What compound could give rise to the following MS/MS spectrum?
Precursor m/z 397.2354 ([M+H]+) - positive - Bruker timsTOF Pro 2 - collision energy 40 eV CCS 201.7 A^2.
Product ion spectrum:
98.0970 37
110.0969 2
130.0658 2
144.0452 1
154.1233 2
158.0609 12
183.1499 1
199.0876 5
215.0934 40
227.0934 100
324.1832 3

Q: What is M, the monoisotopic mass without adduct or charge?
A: 396.2274
Q: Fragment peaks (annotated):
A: 227.0934 C12H11N4O+; 215.0934 C11H11N4O+; 98.0970 C6H12N+
Q: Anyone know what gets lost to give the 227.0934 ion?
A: C9H18N2O
Q: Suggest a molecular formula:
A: C21H28N6O2
Q: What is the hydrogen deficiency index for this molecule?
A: 11
Q: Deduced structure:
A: CCNC(=O)C1(NCc2nnc3n(C)c(=O)c4cc(C)ccc4n23)CCCCC1
